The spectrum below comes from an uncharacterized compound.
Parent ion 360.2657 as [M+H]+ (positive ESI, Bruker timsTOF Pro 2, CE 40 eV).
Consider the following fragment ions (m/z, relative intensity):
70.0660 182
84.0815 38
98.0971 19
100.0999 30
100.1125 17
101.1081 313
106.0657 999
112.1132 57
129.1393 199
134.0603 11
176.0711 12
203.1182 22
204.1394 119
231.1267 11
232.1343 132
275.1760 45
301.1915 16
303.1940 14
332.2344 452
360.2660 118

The [M+H]+ assignment implies a neutral mass of 360.2657 - 1.0073 = 359.2584 Da.
Q: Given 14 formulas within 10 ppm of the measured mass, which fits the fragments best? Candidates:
C14H33N9S +1.3 ppm, 93%
C21H33N3O2 +3.2 ppm, 100%
C16H31F2N7 -6.9 ppm, 73%
C14H30FN9O +7.5 ppm, 94%
C19H32F3N3 +10.0 ppm, 89%
Consensus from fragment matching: C21H33N3O2 (+3.2 ppm error, RDBE 7).
My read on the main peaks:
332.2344 C19H30N3O2+, loss of ethylene (C2H4)
129.1393 C7H17N2+, loss of C14H17NO2
106.0657 C7H8N+, loss of C14H26N2O2
101.1081 C5H13N2+, loss of C16H21NO2
70.0660 C4H8N+, loss of C17H26N2O2; pyrrolinium (proline/pyrrolidine immonium)
The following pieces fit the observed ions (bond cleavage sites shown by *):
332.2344 *N(C)C1CCN(C(=O)Cc2ccc(NC(=O)CC(C)(C)C)cc2)C1
129.1393 *N1CCC(N(C)CC)C1
106.0657 *Cc1ccc(N*)cc1
101.1081 *N1CCC(N(*)C)C1
The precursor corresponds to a C21H33N3O2 species with structure CCN(C)C1CCN(C(=O)Cc2ccc(NC(=O)CC(C)(C)C)cc2)C1.
Stereochemistry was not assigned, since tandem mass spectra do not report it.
